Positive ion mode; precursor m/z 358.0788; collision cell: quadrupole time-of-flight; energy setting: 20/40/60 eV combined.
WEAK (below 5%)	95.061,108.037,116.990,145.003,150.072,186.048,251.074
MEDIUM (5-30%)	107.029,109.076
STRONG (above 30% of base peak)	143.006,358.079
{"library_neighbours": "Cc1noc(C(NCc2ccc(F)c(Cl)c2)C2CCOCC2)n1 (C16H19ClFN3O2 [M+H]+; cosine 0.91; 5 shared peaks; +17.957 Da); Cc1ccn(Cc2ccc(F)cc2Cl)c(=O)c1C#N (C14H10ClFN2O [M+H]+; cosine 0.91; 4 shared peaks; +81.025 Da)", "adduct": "[M+H]+", "candidate_formulas": "C15H17ClFN3O2S (+0.3 ppm), C10H12ClN9O4 (+4.0 ppm), C13H16ClF4N3S (+7.2 ppm); 119 CHNOPSFCl formulas within 10 ppm", "formula": "C15H17ClFN3O2S", "smiles": "Cn1cc(C2CS(=O)(=O)CCN2Cc2c(F)cccc2Cl)cn1"}
